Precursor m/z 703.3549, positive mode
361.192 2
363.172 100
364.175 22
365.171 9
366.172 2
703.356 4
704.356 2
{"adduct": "[2M+Na]+", "neutral_mass": "340.1821", "formula": "C17H28N2O3S", "rdbe": "5", "instrument": "Bruker timsTOF Pro 2", "collision_energy": "stepped 20/40/60 eV", "ccs": "265.9"}
